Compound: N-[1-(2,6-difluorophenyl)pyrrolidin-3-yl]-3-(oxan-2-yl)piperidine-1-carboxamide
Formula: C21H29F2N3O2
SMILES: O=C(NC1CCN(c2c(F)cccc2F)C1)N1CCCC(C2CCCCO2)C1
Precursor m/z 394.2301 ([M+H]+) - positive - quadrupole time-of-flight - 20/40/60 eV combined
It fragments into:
**big peaks (over 30%)** 170.154 182.078 225.084 394.231
**mid-size peaks (5 to 30%)** 140.031 151.112 168.139 180.062 196.133
**small peaks (up to 5%)** 71.049 79.054 81.070 84.081 93.070 110.097 112.076 152.144 166.123 178.123 197.052
